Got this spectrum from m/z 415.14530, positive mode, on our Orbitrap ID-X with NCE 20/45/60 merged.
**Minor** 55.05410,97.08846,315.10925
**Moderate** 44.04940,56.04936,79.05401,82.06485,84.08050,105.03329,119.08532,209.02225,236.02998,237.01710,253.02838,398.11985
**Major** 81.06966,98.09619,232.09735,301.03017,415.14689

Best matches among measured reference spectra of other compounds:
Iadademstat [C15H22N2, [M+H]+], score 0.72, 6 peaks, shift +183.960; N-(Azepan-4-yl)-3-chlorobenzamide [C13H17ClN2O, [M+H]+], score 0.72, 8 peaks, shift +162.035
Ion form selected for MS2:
[M+H]+
Calculate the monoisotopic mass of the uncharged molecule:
414.1378
Possible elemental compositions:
C25H19FN2O3 (+0.1 ppm), C17H20F6N2O3 (+0.5 ppm), C16H28ClFN2O5S (-2.7 ppm), C14H27ClF4N2O3S (+3.2 ppm), C17H32ClO5PS (-4.0 ppm); 96 CHNOPSFCl formulas within 5 ppm
Formula:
C17H20F6N2O3
Precursor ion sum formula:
C17H21F6N2O3+
What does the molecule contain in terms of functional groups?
amide; secondary amine; benzene ring; piperidine; trifluoromethyl
Compound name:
flecainide
In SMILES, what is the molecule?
O=C(NCC1CCCCN1)c1cc(OCC(F)(F)F)ccc1OCC(F)(F)F
